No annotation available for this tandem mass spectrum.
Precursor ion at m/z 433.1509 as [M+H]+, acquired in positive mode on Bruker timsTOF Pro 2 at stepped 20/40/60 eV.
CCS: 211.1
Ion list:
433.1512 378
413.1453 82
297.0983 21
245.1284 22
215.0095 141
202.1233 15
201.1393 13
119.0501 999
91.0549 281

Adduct [M+H]+ -> M = 433.1509 - 1.0073 = 432.1436 Da
Of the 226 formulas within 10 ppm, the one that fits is C21H22F2N4O2S (+1.1 ppm, RDBE 12).
How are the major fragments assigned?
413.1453 C21H22FN4O2S+, loss of hydrogen fluoride (FH)
215.0095 C8H5F2N2OS+, loss of C13H18N2O
Fragment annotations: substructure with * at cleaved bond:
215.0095 *C(=O)c1cc2c(C(F)F)nn(C)c2s1
So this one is 3-(difluoromethyl)-1-methyl-N-[1-(4-methylbenzoyl)piperidin-4-yl]-1H-thieno[2,3-c]pyrazole-5-carboxamide, C21H22F2N4O2S, with SMILES Cc1ccc(C(=O)N2CCC(NC(=O)c3cc4c(C(F)F)nn(C)c4s3)CC2)cc1.
